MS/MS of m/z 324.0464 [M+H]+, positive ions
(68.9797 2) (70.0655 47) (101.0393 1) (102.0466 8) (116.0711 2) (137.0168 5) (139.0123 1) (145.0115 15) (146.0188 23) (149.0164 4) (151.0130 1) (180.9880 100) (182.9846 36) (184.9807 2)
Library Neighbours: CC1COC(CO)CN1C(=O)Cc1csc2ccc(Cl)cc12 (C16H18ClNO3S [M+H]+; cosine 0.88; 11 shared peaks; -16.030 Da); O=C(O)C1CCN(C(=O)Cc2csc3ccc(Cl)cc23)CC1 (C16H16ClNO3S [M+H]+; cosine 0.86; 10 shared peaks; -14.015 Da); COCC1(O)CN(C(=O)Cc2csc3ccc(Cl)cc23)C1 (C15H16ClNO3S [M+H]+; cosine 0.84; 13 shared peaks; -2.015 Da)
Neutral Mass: 323.0383
Candidate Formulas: C15H14ClNO3S (+2.6 ppm), C11H7F2N7OS (-3.0 ppm), C9H10FN3O9 (-3.0 ppm), C21H9NOS (-4.2 ppm), C16H4F3N5 (-8.5 ppm); 88 CHNOPSFCl formulas within 10 ppm
Formula: C15H14ClNO3S
Smiles: O=C(O)C1CCCN1C(=O)Cc1csc2ccc(Cl)cc12
Instrument: Bruker timsTOF Pro 2
Collision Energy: 60 eV
Ccs: 171.7
